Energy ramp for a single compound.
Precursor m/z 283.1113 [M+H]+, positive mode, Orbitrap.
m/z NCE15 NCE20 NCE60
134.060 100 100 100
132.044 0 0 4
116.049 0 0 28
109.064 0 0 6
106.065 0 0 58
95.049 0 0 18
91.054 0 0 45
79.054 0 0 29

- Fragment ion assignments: 134.060 C8H8NO+; 116.049 C8H6N+; 106.065 C7H8N+; 95.049 C6H7O+; 91.054 C7H7+; 79.054 C6H7+
- Molecular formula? C13H18N2O3S
- Compound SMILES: CNc1ccccc1C(=O)N(C)C1CCS(=O)(=O)C1
